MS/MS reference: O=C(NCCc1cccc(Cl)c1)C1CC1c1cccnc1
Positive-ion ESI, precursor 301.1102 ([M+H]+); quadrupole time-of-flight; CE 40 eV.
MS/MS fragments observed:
# big peaks, above 30% of base peak
118.0657 [C8H8N+], 146.0606 [C9H8NO+]
# mid-size peaks, 5-30%
91.0547 [C7H7+], 103.0546 [C8H7+], 117.0576 [C8H7N+], 120.0798 [C8H10N+], 139.0314 [C8H8Cl+]
# small peaks, below 5%
77.0385 [C6H5+], 128.0496 [C9H6N+], 301.1111 [C17H18ClN2O+]
